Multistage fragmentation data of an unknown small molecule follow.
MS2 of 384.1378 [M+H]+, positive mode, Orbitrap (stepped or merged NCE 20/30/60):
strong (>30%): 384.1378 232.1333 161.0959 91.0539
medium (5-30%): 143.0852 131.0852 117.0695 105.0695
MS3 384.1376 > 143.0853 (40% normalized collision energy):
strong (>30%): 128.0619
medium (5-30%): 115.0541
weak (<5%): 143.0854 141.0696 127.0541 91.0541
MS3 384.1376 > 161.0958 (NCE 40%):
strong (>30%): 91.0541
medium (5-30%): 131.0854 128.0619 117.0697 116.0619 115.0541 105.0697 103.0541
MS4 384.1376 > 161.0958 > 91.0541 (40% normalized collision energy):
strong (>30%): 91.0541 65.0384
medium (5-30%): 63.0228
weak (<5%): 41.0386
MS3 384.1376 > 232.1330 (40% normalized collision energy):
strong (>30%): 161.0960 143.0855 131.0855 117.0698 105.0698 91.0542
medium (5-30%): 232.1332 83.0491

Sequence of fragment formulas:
C20H22N3O3S+ -(C9H11N3O3S)-> C11H11+
C20H22N3O3S+ -(C9H9N3O2S)-> C11H13O+ -(C4H6O)-> C7H7+
C20H22N3O3S+ -(C6H4N2OS)-> C14H18NO2+
formula	C20H21N3O3S
smiles	O=c1c2sccc2ncn1CCNC(=O)C1(c2ccccc2)CCOCC1
